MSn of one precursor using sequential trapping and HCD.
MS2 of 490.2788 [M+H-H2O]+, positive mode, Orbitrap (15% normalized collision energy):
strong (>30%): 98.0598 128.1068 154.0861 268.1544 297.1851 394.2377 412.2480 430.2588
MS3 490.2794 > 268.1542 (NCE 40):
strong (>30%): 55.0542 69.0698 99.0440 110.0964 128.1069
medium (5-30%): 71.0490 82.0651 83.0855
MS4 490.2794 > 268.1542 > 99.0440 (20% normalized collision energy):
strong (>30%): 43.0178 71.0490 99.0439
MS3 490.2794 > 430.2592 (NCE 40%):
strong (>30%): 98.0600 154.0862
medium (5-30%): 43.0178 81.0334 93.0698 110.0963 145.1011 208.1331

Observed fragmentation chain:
C27H40NO7+ -(C13H18O3)-> C14H22NO4+ -(C9H15NO2)-> C5H7O2+
C27H40NO7+ -(C2H4O2)-> C25H36NO5+
formula: C27H41NO8
class: Lipids and lipid-like molecules / Fatty Acyls
np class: Fatty acids > Fatty amides > N-acyl amines
smiles: CC(=O)OC(C)C=CC(=O)NC1CC(C)C(CC=C(C)C=CC2OC(C)(O)CC3(CO3)C2O)OC1C
